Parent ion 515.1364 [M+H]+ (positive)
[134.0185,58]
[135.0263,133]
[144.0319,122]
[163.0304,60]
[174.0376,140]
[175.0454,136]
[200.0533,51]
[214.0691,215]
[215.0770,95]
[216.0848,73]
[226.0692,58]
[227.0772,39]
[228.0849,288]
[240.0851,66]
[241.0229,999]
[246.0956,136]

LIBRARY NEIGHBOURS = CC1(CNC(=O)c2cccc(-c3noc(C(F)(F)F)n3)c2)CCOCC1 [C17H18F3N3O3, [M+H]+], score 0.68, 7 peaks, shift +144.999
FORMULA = C25H21F3N4O3S
CLASS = Oxadiazoles
SMILES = C1(CNC(=O)c2cccc(-c3noc(C(F)(F)F)n3)c2)(c2nc(-c3ccccc3)cs2)CCOCC1
INSTRUMENT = Orbitrap ID-X
COLLISION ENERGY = NCE 60
